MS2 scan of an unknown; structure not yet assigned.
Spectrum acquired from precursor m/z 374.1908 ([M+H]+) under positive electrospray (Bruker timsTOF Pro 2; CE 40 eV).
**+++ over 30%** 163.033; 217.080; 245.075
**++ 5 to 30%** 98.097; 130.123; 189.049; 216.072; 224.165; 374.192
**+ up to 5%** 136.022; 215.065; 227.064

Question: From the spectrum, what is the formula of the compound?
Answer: C20H27N3O2S
Question: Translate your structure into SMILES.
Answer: COCC1CCN(C(=O)C2CCN(c3nc4ccccc4s3)CC2)CC1
